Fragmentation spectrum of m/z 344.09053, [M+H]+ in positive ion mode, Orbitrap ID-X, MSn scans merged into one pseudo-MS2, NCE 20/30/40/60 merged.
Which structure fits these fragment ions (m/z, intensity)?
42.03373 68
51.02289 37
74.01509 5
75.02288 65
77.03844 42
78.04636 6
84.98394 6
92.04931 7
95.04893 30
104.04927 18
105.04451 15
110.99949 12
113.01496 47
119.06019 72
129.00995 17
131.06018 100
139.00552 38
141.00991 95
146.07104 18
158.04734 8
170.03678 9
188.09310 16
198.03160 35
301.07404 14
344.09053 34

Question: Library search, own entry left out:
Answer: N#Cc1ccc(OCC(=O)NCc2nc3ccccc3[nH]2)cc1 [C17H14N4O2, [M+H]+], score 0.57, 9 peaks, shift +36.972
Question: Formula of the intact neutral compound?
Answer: C16H14ClN5O2
Question: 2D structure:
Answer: O=C(COc1ccc(Cl)cc1)NCc1nnnn1-c1ccccc1
